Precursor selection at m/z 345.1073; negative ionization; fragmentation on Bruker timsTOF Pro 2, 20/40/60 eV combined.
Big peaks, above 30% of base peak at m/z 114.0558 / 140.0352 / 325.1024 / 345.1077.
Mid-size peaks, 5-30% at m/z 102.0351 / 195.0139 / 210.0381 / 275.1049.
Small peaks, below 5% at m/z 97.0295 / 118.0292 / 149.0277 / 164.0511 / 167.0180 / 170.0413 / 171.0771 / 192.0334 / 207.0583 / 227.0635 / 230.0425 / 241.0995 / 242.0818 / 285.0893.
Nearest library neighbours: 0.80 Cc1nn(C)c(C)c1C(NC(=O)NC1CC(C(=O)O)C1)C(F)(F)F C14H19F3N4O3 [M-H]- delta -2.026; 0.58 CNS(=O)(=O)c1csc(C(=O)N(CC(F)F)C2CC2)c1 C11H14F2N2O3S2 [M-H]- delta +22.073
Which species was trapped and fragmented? [M-H]-
Which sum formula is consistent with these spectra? C15H17F3N2O4
Q: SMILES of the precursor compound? COc1ccc(C(NC(=O)NC2CC(C(=O)O)C2)C(F)(F)F)cc1
What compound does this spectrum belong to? 3-({[2,2,2-trifluoro-1-(4-methoxyphenyl)ethyl]carbamoyl}amino)cyclobutane-1-carboxylic acid
